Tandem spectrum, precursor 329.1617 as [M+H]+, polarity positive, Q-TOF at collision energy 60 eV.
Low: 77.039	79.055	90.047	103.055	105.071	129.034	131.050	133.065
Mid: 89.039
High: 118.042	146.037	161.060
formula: C17H20N4O3
smiles: COc1ccc2oc(CN3CCOC(c4nncn4C)C3)cc2c1
